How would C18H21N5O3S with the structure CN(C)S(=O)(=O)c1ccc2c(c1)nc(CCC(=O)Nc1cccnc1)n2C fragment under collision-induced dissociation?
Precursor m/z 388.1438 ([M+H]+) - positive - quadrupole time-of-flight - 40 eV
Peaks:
SMALL PEAKS (≤ 5 %): 251.048 [C11H11N2O3S+]; 161.071; 261.114 [C16H13N4+]; 266.095 [C12H16N3O2S+]; 252.114
MID-SIZE PEAKS (5–30 %): 279.124 [C16H15N4O+]; 185.071 [C11H9N2O+]; 95.060 [C5H7N2+]; 132.069 [C8H8N2+]; 296.089; 209.038 [C9H9N2O2S+]; 145.076 [C9H9N2+]; 252.080 [C11H14N3O2S+]
BIG PEAKS (> 30 %): 294.091 [C13H16N3O3S+]; 186.079; 158.084 [C10H10N2+]
CCS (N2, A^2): 179.1
